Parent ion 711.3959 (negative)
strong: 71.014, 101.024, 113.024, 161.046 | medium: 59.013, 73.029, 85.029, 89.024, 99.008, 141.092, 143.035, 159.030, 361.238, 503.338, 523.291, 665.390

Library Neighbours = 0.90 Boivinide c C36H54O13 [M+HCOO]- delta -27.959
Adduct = [M+HCOO]-
Neutral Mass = 666.3979
Formula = C36H58O11
Fragments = 503.338 C30H47O6-; 161.046 C6H9O5-; 159.030 C6H7O5-; 141.092 C8H13O2-; 113.024 C5H5O3-; 101.024 C4H5O3-; 73.029 C3H5O2-; 71.014 C3H3O2-
Diagnostic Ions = 113.024 = hexuronic-acid or hexose ring fragment; 59.013 = acetate or sugar cross-ring ion
Smiles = C1(C(C)(O)C(O)CC=C(C)C)C(O)CC2(C)C3CC=C4C(CC(O)C(OC5OC(CO)C(O)C(O)C5O)C4(C)C)C3(C)C(=O)CC12C
Instrument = Orbitrap ID-X
Collision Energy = NCE 30
